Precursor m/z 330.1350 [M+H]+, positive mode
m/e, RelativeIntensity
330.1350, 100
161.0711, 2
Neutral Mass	329.1277
Candidate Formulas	C19H15N5O (+0.2 ppm), C11H16F5N5O (+0.7 ppm), C18H19NO5 (+4.3 ppm); 23 CHNOPSFCl formulas within 5 ppm
Formula	C19H15N5O
Rdbe	15
Smiles	O=C(c1cc(-n2cccc2)ccn1)N1CCn2c1nc1ccccc12
Instrument	Orbitrap ID-X
Collision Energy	NCE 20
